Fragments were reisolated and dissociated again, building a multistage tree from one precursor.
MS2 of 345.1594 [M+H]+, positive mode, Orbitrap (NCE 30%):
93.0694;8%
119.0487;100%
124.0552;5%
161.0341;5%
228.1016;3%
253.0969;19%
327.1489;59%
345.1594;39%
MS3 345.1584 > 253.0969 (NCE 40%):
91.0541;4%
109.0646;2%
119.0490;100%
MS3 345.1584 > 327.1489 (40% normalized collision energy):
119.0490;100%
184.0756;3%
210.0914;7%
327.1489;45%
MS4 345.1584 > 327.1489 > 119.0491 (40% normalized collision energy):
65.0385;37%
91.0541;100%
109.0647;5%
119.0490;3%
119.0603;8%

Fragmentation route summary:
C22H21N2O2+ -(C7H8)-> C15H13N2O2+
C22H21N2O2+ -(H2O)-> C22H19N2O+ -(C14H12N2)-> C8H7O+
1. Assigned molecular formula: C22H20N2O2
2. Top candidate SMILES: N(C(=O)c1ccc(C)cc1)c1cccc(NC(=O)c2ccc(C)cc2)c1
